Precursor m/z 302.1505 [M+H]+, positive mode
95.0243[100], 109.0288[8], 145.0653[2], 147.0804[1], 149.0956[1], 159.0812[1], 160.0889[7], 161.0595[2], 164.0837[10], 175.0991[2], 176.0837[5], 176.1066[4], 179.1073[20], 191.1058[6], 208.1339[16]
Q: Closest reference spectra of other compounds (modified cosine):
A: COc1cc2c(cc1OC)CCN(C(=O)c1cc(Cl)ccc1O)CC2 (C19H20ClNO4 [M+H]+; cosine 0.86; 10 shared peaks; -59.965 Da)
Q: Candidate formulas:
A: C10H25Cl2N5O (-1.3 ppm), C16H19N3O3 (+1.9 ppm), C10H21F2N3O5 (-5.7 ppm), C9H16FN9O2 (+7.1 ppm), C12H25ClFNO4 (-7.9 ppm); 30 CHNOPSFCl formulas within 10 ppm
Q: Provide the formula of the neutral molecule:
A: C16H19N3O3
Q: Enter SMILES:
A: COc1cc2c(cc1OC)CCN(C(=O)c1cc[nH]n1)CC2
Q: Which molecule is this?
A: 7,8-dimethoxy-3-(1H-pyrazole-3-carbonyl)-2,3,4,5-tetrahydro-1H-3-benzazepine
Q: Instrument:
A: Bruker timsTOF Pro 2
Q: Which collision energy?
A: 40 eV
Q: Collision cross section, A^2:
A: 169.5
